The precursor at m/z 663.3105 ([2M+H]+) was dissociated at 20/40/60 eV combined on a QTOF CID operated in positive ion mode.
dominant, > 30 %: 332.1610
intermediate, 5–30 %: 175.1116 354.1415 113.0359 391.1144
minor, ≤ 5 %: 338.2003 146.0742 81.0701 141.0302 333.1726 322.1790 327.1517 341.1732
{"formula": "C17H21N3O4", "fragments": "332.1610 C17H22N3O4+, 175.1116 C12H15O+, 141.0302 C5H5N2O3+, 113.0359 C4H5N2O2+, 81.0701 C6H9+", "groups": "amide; methoxy; benzene ring; pyrrolidine", "smiles": "COc1cccc(C2CC(C)CN2C(=O)Cn2nc(C)oc2=O)c1"}
